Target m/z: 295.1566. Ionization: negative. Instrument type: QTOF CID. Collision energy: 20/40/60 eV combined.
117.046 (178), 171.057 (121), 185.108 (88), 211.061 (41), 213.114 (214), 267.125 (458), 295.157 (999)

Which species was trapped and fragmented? [M-H-H2O]-. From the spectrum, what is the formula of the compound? C17H22N4O2. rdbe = 9. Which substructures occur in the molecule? amide, phenol, tertiary amine, benzene ring, pyrazole. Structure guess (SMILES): CN(C)CCn1ccc(C(=O)N2CCCc3cccc(O)c32)n1.
